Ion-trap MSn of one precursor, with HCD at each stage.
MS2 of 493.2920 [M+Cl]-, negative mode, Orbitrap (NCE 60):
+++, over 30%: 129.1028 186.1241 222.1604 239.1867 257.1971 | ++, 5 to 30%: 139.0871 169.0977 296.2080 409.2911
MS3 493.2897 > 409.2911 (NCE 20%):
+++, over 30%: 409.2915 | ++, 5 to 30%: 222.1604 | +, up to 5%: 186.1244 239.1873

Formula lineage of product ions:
C21H42ClN6O5- -(CH5ClO2)-> C20H37N6O3-
Question: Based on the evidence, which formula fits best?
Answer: C21H42N6O5
Question: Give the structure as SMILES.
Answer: CC(C)CC(N)C(=O)NC(CO)C(=O)NC(CCCCN)C(=O)NC(CC(C)C)C(N)=O
Question: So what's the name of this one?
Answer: LSKL, Inhibitor of Thrombospondin (TSP-1)
